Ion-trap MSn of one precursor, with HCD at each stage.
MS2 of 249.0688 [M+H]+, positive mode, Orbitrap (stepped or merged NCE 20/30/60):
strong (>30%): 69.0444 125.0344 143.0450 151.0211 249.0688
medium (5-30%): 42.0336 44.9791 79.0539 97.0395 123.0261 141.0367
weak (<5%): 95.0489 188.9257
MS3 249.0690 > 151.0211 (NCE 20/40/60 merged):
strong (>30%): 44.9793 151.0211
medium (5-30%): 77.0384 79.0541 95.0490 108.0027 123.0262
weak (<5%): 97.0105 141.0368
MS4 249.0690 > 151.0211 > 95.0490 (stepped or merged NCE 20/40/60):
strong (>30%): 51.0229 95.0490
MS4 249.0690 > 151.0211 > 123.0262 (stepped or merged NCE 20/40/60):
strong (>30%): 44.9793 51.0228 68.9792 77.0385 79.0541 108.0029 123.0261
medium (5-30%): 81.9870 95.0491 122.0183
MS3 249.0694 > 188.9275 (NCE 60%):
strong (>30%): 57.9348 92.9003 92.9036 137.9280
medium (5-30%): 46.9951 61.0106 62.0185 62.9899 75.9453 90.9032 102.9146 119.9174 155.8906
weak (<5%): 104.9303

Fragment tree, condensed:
C12H13N2O2S+ -(C4H6N2O)-> C8H7OS+ -(C2S)-> C6H7O+
C12H13N2O2S+ -(C4H6N2O)-> C8H7OS+ -(CO)-> C7H7S+
- Best-fit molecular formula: C12H12N2O2S
- Is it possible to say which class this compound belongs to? Organic oxygen compounds > Organooxygen compounds > Carbonyl compounds
- Any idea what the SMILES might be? CSc1ccc(C(=O)c2[nH]c(=O)[nH]c2C)cc1
- What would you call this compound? Enoximone
